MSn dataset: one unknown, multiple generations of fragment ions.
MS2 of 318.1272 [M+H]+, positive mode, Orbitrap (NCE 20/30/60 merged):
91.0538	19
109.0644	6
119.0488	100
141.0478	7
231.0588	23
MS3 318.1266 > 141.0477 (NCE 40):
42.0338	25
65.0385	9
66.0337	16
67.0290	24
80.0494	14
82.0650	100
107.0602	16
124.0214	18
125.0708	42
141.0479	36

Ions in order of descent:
C16H20N3O2S+ -(C10H11NO2)-> C6H9N2S+
{"formula": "C16H19N3O2S", "name": "3-methyl-N-[5-(4-morpholinylmethyl)-1,3-thiazol-2-yl]benzamide", "smiles": "O=C(Nc1ncc(CN2CCOCC2)s1)c1cccc(C)c1"}
